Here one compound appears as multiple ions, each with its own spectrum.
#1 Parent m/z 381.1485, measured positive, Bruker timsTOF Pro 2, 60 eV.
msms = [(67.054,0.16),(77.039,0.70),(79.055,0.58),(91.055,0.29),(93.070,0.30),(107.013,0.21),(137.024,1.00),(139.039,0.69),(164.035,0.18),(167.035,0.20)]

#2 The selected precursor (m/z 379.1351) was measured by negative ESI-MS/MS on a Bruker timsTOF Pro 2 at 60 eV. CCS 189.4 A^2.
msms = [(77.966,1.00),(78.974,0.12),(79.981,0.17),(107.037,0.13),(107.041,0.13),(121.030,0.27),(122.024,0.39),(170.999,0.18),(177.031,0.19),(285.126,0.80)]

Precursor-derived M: 380.1412 from 381.1485 as [M+H]+; 380.1424 from 379.1351 as [M-H]-.
{"formula": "C18H24N2O5S", "fragments": "from the [M-H]- precursor, 170.999 C6H5NO3S-; 79.981 H2NO2S-; 78.974 HNO2S-; 77.966 NO2S-", "smiles": "COc1ccc(S(N)(=O)=O)c(OC)c1C(=O)N1CC2(CCC2)C1C1CC1"}
